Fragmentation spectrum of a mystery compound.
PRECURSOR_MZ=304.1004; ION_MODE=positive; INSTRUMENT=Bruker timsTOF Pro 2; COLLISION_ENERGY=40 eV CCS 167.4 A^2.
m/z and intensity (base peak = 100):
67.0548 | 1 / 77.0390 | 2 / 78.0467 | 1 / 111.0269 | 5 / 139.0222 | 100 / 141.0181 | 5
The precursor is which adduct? [M+H]+
Provide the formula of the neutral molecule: C16H17NO3S
Write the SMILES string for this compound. Cc1cc(C)c(C(=O)NCC(C(=O)O)c2ccccc2)s1
